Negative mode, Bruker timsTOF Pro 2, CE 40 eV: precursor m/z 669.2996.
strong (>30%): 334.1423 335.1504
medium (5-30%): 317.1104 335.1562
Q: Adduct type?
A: [2M-H]-
Q: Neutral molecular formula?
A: C18H22FNO4
Q: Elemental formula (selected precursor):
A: C36H43F2N2O8-
